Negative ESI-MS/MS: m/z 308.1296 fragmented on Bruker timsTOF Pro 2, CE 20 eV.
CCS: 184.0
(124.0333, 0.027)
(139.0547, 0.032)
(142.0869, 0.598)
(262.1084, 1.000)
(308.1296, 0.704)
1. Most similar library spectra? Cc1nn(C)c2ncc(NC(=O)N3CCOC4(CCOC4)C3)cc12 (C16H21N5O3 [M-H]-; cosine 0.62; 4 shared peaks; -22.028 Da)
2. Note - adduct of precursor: [M-H]-
3. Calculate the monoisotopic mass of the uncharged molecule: 309.1376
4. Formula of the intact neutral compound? C16H20FNO4
5. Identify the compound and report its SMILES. COc1ccc(CC(=O)NC2CCC(C(=O)O)CC2)cc1F
6. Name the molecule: 4-[2-(3-fluoro-4-methoxyphenyl)acetamido]cyclohexane-1-carboxylic acid
